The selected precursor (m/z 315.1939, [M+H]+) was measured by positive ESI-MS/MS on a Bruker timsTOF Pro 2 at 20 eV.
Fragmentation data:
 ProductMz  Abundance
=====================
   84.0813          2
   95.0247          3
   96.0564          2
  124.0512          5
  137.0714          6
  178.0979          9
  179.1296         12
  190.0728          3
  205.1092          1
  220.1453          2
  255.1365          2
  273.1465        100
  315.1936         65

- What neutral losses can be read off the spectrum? C3H6 (propene) to 273.1465
- what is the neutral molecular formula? C16H22N6O
- Structure, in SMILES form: c1(NC2CCN(C(=O)c3ccnn3C(C)C)CC2)cccnn1
- Proper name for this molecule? N-{1-[1-(propan-2-yl)-1H-pyrazole-5-carbonyl]piperidin-4-yl}pyridazin-3-amine
